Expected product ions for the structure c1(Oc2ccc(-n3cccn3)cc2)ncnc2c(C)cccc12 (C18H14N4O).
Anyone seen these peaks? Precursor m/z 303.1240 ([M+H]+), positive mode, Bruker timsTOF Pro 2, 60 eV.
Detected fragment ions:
```
116.050   100
77.039   82
79.054   70
106.066   69
89.039   57
143.061   42
142.053   35
161.071   20
134.061   14
90.034   11
```
CCS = 174.9
